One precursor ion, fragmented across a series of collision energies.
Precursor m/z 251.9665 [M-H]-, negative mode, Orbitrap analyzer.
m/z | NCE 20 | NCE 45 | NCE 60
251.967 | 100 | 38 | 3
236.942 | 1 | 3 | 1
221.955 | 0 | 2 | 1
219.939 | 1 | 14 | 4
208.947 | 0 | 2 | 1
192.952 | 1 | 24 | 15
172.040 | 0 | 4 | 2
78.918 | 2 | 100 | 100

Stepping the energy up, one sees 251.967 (C10H7BrNO2-) lose its lead to 78.918 (Br-).
Question: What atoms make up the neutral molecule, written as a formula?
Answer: C10H8BrNO2
Question: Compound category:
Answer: Indoles and derivatives
Question: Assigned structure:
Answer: COC(=O)c1c[nH]c2ccc(Br)cc12
